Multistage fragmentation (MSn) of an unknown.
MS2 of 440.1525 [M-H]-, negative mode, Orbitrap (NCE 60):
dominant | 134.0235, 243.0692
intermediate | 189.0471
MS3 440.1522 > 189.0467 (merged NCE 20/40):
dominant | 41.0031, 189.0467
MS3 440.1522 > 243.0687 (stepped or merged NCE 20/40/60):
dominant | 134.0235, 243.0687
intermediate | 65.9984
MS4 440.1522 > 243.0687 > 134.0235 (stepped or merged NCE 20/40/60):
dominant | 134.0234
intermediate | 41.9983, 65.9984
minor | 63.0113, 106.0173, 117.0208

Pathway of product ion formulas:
C25H19FN5O2- -(C13H11NO)-> C12H8FN4O- -(C7H6F)-> C5H2N4O-
Candidate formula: C25H20FN5O2. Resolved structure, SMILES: O=C(NCCn1ncc2c(=O)n(Cc3ccc(F)cc3)cnc21)c1cccc2ccccc12.
